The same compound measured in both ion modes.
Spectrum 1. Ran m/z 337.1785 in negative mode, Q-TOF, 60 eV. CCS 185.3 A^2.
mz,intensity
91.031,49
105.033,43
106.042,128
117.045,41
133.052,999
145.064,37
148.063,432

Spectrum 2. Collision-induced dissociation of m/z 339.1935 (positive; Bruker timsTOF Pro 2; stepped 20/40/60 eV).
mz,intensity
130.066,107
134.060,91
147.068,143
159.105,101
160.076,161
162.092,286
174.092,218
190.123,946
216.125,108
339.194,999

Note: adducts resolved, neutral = 338.1858 from 337.1785 as [M-H]-; 338.1862 from 339.1935 as [M+H]+.
- Which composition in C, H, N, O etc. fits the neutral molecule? C18H22N6O
- Fragmentation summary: from the [M-H]- precursor, 148.063 C6H6N5-; 145.064 C10H9O-; 133.052 C6H5N4-; 105.033 C7H5O-
- Report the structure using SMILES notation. COc1ccccc1N1CCCC(Nc2ccc3nnc(C)n3n2)C1
- Name: 1-(2-methoxyphenyl)-N-{3-methyl-[1,2,4]triazolo[4,3-b]pyridazin-6-yl}piperidin-3-amine
